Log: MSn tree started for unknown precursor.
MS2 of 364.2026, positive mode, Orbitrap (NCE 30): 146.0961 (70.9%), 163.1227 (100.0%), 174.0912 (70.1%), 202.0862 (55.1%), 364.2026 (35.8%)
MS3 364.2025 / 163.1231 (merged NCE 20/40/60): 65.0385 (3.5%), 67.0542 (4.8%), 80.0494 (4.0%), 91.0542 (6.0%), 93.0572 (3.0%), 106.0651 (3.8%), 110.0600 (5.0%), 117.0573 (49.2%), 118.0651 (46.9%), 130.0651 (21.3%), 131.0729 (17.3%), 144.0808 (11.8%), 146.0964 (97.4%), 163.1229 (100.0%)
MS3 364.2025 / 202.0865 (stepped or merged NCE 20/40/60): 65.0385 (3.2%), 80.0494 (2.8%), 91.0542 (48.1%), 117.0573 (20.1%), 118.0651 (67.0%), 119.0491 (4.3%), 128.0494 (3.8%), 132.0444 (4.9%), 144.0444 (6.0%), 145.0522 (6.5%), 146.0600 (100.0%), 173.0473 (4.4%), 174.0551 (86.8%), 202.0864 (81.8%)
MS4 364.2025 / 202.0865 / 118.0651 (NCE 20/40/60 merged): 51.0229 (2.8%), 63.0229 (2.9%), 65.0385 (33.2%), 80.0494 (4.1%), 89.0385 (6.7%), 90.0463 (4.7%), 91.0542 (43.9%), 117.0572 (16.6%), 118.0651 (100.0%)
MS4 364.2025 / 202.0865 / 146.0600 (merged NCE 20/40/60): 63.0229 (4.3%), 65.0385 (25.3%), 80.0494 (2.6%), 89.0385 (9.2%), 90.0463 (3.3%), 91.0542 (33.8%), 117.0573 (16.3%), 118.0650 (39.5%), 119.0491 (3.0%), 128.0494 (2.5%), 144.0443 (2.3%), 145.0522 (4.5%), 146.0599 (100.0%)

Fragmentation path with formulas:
C22H26N3O2+, minus C12H11NO2 gives C10H15N2+
C22H26N3O2+, minus C10H14N2 gives C12H12NO2+, minus C4H4O2 gives C8H8N+
C22H26N3O2+, minus C10H14N2 gives C12H12NO2+, minus C3H4O gives C9H8NO+
1. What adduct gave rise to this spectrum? [M+H]+
2. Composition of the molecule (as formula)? C22H25N3O2
3. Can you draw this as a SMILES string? CCOc1cccc2[nH]cc(CC(=O)NCC3(c4ccccn4)CCC3)c12
